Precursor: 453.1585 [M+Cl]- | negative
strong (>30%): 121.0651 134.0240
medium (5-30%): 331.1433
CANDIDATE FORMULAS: C25H26N2O4 (-0.4 ppm), C18H28F6N2S (+3.3 ppm), C18H23FN8O3 (+3.3 ppm), C11H31N8O5PS (+3.6 ppm), C23H31O5P (-4.3 ppm); 68 CHNOPSFCl formulas within 5 ppm
FORMULA: C25H26N2O4
SMILES: c1cccc(OCC)c1NC(=O)c1cccc(NC(=O)COc2c(C)cccc2C)c1
NAME: 3-{[(2,6-dimethylphenoxy)acetyl]amino}-N-(2-ethoxyphenyl)benzamide
INSTRUMENT: Orbitrap ID-X
COLLISION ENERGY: NCE 60%
